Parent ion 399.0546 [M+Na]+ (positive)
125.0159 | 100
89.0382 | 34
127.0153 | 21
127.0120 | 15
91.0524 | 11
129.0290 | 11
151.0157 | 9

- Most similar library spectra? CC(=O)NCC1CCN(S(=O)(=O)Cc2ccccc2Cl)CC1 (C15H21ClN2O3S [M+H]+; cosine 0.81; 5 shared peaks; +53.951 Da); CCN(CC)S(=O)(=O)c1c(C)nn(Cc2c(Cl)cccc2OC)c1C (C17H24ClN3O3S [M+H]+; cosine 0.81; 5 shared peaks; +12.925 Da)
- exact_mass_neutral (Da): 376.0648
- Empirical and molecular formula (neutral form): C18H17ClN2O3S
- Major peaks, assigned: 125.0159 C7H6Cl+, 89.0382 C7H5+
- What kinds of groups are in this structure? methoxy, thioether, benzene ring, aryl chloride
- Please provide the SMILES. CCOc1ccccc1-c1nnc(SCc2c(Cl)cccc2OC)o1
- Instrument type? Bruker timsTOF Pro 2
- Which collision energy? 60 eV
- CCS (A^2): 194.7
